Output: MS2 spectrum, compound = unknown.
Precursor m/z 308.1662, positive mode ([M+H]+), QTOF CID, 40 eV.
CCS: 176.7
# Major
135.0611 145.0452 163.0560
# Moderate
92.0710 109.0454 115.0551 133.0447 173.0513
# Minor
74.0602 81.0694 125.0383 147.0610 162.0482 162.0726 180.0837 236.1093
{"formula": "C17H22FNO3", "smiles": "O=C(NCC(O)COCC1CC1)C1CC1c1cccc(F)c1", "name": "N-[3-(cyclopropylmethoxy)-2-hydroxypropyl]-2-(3-fluorophenyl)cyclopropane-1-carboxamide"}
